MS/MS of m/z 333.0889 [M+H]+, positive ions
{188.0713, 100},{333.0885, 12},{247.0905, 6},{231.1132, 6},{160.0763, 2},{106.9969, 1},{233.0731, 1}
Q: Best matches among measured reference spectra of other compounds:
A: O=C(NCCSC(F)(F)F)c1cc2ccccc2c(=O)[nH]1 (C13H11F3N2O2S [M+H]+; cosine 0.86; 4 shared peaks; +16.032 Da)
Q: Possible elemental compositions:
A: C11H16F4N2O3S (-0.5 ppm), C17H17O5P (+0.8 ppm), C16H19ClF2OS (+0.9 ppm), C14H15F3N2O2S (+3.0 ppm), C10H22Cl2N4O2S (-7.3 ppm); 92 CHNOPSFCl formulas within 10 ppm
Q: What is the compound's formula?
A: C14H15F3N2O2S
Q: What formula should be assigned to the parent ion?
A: C14H16F3N2O2S+
Q: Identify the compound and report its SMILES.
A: O=C(NCCSC(F)(F)F)c1cccc(N2CCCC2=O)c1
Q: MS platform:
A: Bruker timsTOF Pro 2
Q: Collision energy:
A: 20 eV
